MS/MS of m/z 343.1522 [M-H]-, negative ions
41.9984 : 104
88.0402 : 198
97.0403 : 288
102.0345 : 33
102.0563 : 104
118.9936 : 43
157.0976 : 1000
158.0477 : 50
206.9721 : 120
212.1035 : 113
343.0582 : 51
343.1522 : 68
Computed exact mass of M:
344.1597
Neutral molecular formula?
C16H20N6O3
Notable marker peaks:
41.9984 = cyanate
Candidate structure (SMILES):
COCC(=O)N1CCN(C(=O)Cn2nnnc2-c2ccccc2)CC1
Instrument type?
Orbitrap ID-X
Energy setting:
stepped or merged NCE 15/20/60
